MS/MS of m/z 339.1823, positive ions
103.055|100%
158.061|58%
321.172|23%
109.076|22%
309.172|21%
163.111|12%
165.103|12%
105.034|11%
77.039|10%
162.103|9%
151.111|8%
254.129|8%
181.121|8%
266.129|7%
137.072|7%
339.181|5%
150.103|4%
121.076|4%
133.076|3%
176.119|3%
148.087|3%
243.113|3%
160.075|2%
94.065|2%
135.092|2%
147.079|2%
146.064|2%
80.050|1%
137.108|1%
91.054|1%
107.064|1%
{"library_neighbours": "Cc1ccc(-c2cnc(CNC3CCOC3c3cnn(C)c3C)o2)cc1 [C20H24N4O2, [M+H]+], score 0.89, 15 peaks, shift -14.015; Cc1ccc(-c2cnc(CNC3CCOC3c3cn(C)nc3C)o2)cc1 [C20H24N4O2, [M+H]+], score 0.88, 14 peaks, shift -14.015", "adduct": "[M+H]+", "candidate_formulas": "C19H22N4O2 (+2.2 ppm), C14H22F4N4O (+6.1 ppm), C16H32ClO3P (-8.1 ppm); 38 CHNOPSFCl formulas within 10 ppm", "formula": "C19H22N4O2", "fragments": "321.172 C19H21N4O+, 309.172 C18H21N4O+, 165.103 C9H13N2O+, 162.103 C9H12N3+, 158.061 C10H8NO+, 137.072 C7H9N2O+, 109.076 C6H9N2+, 77.039 C6H5+", "rdbe": "11", "smiles": "Cc1nn(C)cc1C1OCCC1NCc1ncc(-c2ccccc2)o1", "instrument": "Bruker timsTOF Pro 2", "collision_energy": "20/40/60 eV combined", "ccs": "184.4"}
